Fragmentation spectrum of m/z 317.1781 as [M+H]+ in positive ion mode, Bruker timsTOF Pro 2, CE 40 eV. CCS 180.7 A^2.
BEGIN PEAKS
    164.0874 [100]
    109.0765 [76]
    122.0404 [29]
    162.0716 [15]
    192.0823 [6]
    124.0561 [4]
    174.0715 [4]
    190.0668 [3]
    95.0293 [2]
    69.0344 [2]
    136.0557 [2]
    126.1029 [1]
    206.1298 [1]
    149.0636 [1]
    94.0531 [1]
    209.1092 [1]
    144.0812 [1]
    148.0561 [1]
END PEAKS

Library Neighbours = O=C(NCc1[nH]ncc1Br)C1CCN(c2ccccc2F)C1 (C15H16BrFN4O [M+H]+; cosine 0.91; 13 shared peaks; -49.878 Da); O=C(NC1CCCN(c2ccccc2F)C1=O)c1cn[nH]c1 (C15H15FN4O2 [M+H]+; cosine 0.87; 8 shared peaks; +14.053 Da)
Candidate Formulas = C17H21FN4O (+2.8 ppm), C16H26ClFN2O (-3.0 ppm), C10H18F2N10 (+7.7 ppm); 24 CHNOPSFCl formulas within 10 ppm
Formula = C17H21FN4O
Fragments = 192.0823 C11H11FNO+, 190.0668 C11H9FNO+, 174.0715 C11H9FN+, 164.0874 C10H11FN+, 162.0716 C10H9FN+, 124.0561 C7H7FN+, 122.0404 C7H5FN+, 109.0765 C6H9N2+
Smiles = CCc1cc(CNC(=O)C2CCN(c3ccccc3F)C2)[nH]n1
